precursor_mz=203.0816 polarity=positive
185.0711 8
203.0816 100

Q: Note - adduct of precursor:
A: [M+H]+
Q: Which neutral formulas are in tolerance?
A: C11H10N2O2 (+0.5 ppm), C8H14ClF3 (+3.5 ppm), C6H13F3N2S (-4.1 ppm); 4 CHNOPSFCl formulas within 5 ppm
Q: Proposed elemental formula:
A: C11H10N2O2
Q: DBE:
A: 8
Q: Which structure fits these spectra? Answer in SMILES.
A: Cc1ccccc1-c1cc(C(=O)O)[nH]n1
Q: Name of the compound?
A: 3-(2-methylphenyl)-1H-pyrazole-5-carboxylic acid
Q: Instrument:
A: Orbitrap ID-X
Q: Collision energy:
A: NCE 20%
